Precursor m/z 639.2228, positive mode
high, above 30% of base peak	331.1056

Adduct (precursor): [2M+Na]+. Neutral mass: 308.1161. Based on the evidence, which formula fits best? C18H16N2O3. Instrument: Bruker timsTOF Pro 2. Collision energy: 20 eV. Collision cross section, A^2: 250.1.
